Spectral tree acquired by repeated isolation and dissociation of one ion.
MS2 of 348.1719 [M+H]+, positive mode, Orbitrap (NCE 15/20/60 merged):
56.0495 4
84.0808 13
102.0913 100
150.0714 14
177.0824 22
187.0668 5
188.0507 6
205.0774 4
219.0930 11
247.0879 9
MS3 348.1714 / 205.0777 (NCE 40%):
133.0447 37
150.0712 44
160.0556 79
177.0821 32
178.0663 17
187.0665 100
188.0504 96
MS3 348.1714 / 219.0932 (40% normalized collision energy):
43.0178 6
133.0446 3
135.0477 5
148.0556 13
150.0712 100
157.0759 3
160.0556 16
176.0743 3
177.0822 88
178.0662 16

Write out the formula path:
C18H23FN3O3+, minus C7H13NO2 gives C11H10FN2O+
C18H23FN3O3+, minus C6H11NO2 gives C12H12FN2O+
- State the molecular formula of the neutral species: C18H22FN3O3
- Please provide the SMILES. CC(=O)NC(Cc1c[nH]c2cc(F)ccc12)C(=O)N1CCC(CO)C1
